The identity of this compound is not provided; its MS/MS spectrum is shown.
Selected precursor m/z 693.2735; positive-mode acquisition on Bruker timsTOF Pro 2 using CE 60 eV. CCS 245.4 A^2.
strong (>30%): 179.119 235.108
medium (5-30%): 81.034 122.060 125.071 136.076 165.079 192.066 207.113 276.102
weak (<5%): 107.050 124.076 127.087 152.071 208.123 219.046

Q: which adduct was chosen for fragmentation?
[2M+H]+
Top-ranked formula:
C18H19FN2O4
Deduced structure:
CC1C(=O)NCCCN1C(=O)c1ccc(COc2ccc(F)cc2)o1
